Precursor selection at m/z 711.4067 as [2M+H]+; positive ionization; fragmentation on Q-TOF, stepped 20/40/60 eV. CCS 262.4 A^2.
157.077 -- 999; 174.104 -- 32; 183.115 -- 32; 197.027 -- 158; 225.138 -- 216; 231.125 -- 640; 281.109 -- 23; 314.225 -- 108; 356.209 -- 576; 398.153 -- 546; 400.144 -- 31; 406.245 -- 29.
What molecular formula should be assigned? C19H25N5O2. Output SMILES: O=C(CNC(=O)NC1CCCCC1)NCc1ccc(-c2ccn[nH]2)cc1.
